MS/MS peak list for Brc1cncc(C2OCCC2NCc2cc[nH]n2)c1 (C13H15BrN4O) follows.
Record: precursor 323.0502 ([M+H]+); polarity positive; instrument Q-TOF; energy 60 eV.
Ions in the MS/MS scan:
# Intense
81.046 [C4H5N2+]; 91.043 [C6H5N+]; 118.066 [C8H8N+]; 169.960 [C6H5BrN+]
# Moderate
90.035 [C6H4N+]; 93.058 [C6H7N+]; 109.054; 117.058 [C8H7N+]; 118.076; 119.061 [C7H7N2+]; 119.074 [C8H9N+]; 155.944 [C5H3BrN+]; 157.960 [C5H5BrN+]; 187.970 [C6H7BrNO+]; 207.975 [C9H7BrN+]
CCS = 166.8
